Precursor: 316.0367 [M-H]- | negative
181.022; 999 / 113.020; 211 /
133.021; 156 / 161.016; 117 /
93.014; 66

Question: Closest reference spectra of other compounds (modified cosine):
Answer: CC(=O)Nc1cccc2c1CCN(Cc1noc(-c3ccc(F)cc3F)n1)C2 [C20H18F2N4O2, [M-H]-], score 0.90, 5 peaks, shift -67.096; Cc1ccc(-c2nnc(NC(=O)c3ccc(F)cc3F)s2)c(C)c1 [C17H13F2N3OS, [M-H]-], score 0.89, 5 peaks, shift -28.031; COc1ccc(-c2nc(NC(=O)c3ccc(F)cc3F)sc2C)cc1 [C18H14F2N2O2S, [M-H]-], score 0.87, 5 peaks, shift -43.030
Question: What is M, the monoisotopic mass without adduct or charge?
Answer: 317.0434
Question: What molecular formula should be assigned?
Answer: C15H9F2N3OS
Question: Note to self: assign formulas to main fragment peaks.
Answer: 113.020 C6H3F2-; 93.014 C6H2F-
Question: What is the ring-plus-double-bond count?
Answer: 12
Question: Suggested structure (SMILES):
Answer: O=C(Nc1nc(-c2ccccc2)ns1)c1ccc(F)cc1F
Question: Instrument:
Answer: Bruker timsTOF Pro 2
Question: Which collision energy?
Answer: 40 eV
Question: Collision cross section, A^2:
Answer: 169.3
